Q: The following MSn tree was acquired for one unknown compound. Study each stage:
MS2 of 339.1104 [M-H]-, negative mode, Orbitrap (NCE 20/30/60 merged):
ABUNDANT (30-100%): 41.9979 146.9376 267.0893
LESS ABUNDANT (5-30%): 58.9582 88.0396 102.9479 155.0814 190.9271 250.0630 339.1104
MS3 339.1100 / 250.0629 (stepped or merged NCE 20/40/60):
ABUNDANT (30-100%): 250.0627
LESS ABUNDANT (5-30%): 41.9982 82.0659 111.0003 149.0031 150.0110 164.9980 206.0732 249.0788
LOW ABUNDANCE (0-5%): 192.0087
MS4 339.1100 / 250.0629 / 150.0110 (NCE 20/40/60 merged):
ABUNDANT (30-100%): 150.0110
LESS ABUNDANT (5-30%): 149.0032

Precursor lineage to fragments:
C16H20ClN2O4-, minus C3H7NO2 gives C13H13ClNO2-, minus C5H8O2 gives C8H5ClN-
Which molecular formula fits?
C16H21ClN2O4
Elucidated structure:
CC(C)CC(NC(=O)c1ccc(Cl)cc1)C(=O)NCCC(=O)O
